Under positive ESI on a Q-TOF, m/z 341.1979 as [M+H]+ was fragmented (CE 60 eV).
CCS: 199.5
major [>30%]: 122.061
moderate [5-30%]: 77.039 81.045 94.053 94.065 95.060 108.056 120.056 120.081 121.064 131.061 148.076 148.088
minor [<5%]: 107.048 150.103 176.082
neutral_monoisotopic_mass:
340.1899
Which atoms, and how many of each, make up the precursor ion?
C19H25N4O2+
Can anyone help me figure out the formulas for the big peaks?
148.088 C8H10N3+, 122.061 C7H8NO+, 120.081 C8H10N+
Fragment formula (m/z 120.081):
C8H10N+
Neutral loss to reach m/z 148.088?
C11H15NO2
Peaks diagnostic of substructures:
77.039 = phenyl
What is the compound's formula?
C19H24N4O2
DBE:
10
Functional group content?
amide; benzene ring; pyrrolidine
Enter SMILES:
Cc1cc(OC(C)C)ccc1NC(=O)c1ccc(N2CCCC2)nn1
